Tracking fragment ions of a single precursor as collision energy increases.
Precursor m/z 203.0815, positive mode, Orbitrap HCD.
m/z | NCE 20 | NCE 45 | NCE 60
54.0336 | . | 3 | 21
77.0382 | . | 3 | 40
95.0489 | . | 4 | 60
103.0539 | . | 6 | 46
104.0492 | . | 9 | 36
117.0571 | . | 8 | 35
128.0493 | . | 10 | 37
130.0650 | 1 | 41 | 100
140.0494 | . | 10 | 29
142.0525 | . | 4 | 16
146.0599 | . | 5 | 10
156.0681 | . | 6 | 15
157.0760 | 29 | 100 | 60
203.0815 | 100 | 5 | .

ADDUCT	[M+H]+
FORMULA	C11H10N2O2
SMILES	O=C(O)Cc1cnn(-c2ccccc2)c1
